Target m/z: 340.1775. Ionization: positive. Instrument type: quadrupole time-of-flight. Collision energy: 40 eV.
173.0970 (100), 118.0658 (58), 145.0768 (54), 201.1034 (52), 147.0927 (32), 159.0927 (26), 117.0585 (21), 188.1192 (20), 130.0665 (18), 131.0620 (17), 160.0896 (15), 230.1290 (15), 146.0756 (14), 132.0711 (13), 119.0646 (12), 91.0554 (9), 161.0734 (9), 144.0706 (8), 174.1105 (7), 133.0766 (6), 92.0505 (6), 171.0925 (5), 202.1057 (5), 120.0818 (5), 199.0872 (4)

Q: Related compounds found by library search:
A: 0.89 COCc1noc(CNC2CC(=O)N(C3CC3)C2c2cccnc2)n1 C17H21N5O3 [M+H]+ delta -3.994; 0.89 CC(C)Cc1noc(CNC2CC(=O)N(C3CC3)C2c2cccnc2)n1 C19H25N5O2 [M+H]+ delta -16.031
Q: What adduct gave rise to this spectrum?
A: [M+H]+
Q: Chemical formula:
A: C18H21N5O2
Q: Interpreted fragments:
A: 201.1034 C12H13N2O+; 159.0927 C10H11N2+; 147.0927 C9H11N2+; 145.0768 C9H9N2+; 118.0658 C8H8N+
Q: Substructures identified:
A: lactam; secondary amine; pyridine
Q: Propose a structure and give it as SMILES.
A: O=C1CC(NCc2nc(C3CC3)no2)C(c2cccnc2)N1C1CC1
Q: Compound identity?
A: (4R,5S)-1-cyclopropyl-4-{[(3-cyclopropyl-1,2,4-oxadiazol-5-yl)methyl]amino}-5-(pyridin-3-yl)pyrrolidin-2-one
